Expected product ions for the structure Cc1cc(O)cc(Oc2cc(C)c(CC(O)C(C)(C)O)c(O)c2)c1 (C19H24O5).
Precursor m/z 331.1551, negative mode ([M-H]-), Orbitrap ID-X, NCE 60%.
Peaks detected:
m/z:
123.0448,137.0604,122.0369,79.0550,41.0029,81.0343,243.1015,135.0448
Intensity:
999,456,202,109,91,88,70,49
